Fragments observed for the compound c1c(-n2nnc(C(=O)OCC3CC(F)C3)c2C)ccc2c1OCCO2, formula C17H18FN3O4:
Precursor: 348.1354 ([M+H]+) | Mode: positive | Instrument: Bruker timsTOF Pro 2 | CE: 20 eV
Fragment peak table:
strong (>30%): 216.066 244.072 262.083
medium (5-30%): 188.035 188.071 348.136
weak (<5%): 160.039 176.071
Collision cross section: 187.9
